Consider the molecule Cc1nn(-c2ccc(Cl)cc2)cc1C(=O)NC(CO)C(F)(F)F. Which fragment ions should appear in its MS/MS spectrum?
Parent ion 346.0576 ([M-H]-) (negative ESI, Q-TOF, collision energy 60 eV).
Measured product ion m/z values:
(76.0005, 20%) C2F2N-|(91.0297, 20%) C5H3N2-|(103.9948, 8%) C3F2NO-|(114.0327, 6%)|(114.0353, 6%)|(119.0259, 6%)|(124.0081, 56%)|(145.0279, 6%)|(150.0113, 100%)|(155.0603, 6%)|(166.0402, 6%)|(174.0093, 5%)|(175.0066, 67%) C9H4ClN2-|(187.0071, 46%) C10H4ClN2-|(191.0385, 13%) C10H8ClN2-|(202.0174, 46%) C10H5ClN3-|(202.0299, 6%)|(215.0031, 11%)|(228.0026, 13%)|(241.0040, 6%)
CCS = 177.0
